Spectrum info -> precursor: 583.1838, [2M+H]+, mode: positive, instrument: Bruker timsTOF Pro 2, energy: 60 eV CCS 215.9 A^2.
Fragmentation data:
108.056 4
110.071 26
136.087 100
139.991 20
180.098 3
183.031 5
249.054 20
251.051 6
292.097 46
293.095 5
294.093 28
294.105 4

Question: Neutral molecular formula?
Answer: C13H14ClN5O
Question: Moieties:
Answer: amide; pyridine; aryl chloride
Question: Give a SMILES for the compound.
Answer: CC(NC(=O)c1ccncc1Cl)c1nnc2n1CCC2
